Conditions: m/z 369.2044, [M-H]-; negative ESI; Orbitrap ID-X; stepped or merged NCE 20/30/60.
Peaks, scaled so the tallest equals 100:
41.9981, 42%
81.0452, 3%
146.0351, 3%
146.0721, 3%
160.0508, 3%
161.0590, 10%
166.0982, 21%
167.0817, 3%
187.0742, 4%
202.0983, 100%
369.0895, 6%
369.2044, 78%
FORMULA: C19H26N6O2
SMILES: c1cnn(C)c1C1C(NC(=O)Cc2c(C)nn(C)c2C)CC(=O)N1C1CC1
